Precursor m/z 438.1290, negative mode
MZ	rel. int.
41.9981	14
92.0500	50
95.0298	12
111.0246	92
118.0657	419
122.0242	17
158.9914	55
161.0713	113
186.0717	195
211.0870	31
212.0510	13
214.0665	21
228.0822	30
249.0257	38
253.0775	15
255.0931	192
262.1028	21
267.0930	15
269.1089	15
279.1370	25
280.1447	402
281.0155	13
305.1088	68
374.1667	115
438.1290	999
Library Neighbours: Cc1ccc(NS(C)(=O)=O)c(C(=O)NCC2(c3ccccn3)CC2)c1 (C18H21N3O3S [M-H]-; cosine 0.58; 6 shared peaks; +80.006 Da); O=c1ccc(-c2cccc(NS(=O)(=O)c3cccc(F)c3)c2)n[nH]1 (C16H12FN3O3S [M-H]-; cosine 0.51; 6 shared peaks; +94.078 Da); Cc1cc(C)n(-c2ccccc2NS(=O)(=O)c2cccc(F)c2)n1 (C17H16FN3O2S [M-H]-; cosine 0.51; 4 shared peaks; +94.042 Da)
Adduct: [M-H]-
Formula: C23H22FN3O3S
Precursor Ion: C23H21FN3O3S-
Fragments: 280.1447 C17H18N3O-; 161.0713 C9H9N2O-; 118.0657 C8H8N-; 92.0500 C6H6N-
Groups: amide, aniline nitrogen, sulfonamide, benzene ring, piperazine, aryl fluoride
Smiles: O=C(c1cccc(NS(=O)(=O)c2cccc(F)c2)c1)N1CCN(c2ccccc2)CC1
Instrument: Orbitrap ID-X
Collision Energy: NCE 20/60 merged
